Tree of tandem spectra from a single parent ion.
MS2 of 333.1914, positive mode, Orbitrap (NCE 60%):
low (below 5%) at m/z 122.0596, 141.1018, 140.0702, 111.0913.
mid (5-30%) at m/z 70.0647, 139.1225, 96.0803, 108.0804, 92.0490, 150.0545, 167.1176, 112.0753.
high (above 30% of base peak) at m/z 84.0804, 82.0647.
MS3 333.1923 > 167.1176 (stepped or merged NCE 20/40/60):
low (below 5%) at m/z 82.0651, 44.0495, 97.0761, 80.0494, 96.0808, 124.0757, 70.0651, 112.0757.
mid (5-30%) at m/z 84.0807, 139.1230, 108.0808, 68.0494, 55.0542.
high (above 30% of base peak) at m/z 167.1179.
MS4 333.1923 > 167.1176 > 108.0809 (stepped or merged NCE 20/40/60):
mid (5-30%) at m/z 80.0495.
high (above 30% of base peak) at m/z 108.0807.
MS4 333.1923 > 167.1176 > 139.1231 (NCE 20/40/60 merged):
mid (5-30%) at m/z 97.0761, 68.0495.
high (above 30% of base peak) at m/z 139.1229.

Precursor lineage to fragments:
C17H25N4O3+ -(C8H10N2O2)-> C9H15N2O+ -(C2H5NO)-> C7H10N+
C17H25N4O3+ -(C8H10N2O2)-> C9H15N2O+ -(CO)-> C8H15N2+
How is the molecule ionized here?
[M+H]+
Formula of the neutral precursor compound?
C17H24N4O3
Write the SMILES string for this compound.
COc1cncc(C(=O)NC2CN(C3CCCN(C)C3=O)C2)c1C
Name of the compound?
5-methoxy-4-methyl-N-[1-(1-methyl-2-oxopiperidin-3-yl)azetidin-3-yl]pyridine-3-carboxamide
